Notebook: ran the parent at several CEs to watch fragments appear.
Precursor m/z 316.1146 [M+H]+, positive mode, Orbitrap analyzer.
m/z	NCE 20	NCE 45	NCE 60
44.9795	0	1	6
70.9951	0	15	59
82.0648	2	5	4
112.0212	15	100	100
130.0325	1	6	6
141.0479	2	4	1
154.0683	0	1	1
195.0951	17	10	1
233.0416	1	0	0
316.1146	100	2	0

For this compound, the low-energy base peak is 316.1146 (C13H22N3O2S2+) and the high-energy base peak is 112.0212 (C5H6NS+).
fragments: 195.0951 C10H15N2S+; 112.0212 C5H6NS+
formula: C13H21N3O2S2
smiles: Cc1nc(CN2CCC(NS(=O)(=O)C3CC3)CC2)cs1
